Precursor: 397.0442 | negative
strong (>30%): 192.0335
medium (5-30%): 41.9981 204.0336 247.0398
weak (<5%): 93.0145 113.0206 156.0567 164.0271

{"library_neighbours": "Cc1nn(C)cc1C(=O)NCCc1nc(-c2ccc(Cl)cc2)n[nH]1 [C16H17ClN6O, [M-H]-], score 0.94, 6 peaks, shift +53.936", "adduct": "[M+Cl]-", "neutral_mass": "362.0746", "formula": "C17H13ClF2N4O", "diagnostic_ions": "41.9981 = cyanate", "smiles": "c1cc(Cl)ccc1-c1n[nH]c(CCNC(=O)c2cc(F)cc(F)c2)n1", "instrument": "Orbitrap ID-X", "collision_energy": "NCE 60%"}
